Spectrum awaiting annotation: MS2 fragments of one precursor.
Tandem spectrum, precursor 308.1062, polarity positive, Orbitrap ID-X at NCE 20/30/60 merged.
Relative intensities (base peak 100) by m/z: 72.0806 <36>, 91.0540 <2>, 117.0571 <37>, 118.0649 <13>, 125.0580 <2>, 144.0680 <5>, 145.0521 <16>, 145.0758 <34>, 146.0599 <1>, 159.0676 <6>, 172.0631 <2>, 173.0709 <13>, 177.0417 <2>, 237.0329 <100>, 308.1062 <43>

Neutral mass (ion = [M+H]+): 308.1062 - 1.0073 = 307.0989 Da.
Accurate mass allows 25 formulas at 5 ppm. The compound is C14H17N3O3S (-0.5 ppm, 8 rings plus double bonds).
Explaining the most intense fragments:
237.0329 C10H9N2O3S+, loss of pyrrolidine (C4H9N)
173.0709 C10H9N2O+, loss of C4H9NO2S
145.0758 C9H9N2+, loss of C5H9NO3S
145.0521 C9H7NO+, loss of C5H11N2O2S
118.0649 C8H8N+, loss of C6H10N2O3S
117.0571 C8H7N+, loss of C6H11N2O3S
72.0806 C4H10N+, loss of C10H8N2O3S
Fragments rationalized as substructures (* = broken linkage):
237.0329 *S(=O)(=O)NCc1ccc(-c2ccco2)nc1
173.0709 *NCc1ccc(-c2ccco2)nc1
145.0521 *c1ccc(-c2ccco2)nc1
72.0806 *N1CCCC1
Annotated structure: N-((6-(furan-2-yl)pyridin-3-yl)methyl)pyrrolidine-1-sulfonamide (C14H17N3O3S), O=S(=O)(NCc1ccc(-c2ccco2)nc1)N1CCCC1
